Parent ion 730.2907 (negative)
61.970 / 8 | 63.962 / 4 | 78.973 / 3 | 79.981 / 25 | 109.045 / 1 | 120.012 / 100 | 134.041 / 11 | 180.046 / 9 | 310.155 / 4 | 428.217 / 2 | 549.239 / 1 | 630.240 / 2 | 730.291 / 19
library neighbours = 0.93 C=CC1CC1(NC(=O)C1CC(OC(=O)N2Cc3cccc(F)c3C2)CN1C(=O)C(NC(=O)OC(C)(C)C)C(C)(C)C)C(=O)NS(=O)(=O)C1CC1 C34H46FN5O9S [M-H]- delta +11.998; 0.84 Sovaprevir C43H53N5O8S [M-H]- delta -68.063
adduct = [M-H]-
formula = C35H46FN5O9S
fragments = 180.046 C9H7FNO2-; 134.041 C8H5FN-; 120.012 C3H6NO2S-; 79.981 H2NO2S-; 78.973 HNO2S-; 63.962 O2S-; 61.970 NOS-
name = Danoprevir
smiles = CC(C)(C)OC(=O)NC1CCCCCC=CC2CC2(C(=O)NS(=O)(=O)C2CC2)NC(=O)C2CC(OC(=O)N3Cc4cccc(F)c4C3)CN2C1=O
instrument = Orbitrap ID-X
collision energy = merged NCE 20/30/60
